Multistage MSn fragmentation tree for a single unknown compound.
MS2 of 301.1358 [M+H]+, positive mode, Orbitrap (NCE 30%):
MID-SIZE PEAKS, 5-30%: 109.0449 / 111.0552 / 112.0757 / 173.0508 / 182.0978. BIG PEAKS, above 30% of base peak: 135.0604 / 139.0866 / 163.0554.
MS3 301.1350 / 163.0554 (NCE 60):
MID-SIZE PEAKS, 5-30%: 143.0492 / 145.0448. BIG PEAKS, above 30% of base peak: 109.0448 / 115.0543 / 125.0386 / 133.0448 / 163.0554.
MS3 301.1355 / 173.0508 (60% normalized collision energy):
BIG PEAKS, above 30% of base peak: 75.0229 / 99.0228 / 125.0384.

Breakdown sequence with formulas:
C17H18FN2O2+, minus C7H10N2O gives C10H8FO+
formula	C17H17FN2O2
smiles	C1CCCc2c(NC(=O)C3CC3c3ccc(F)cc3)noc21
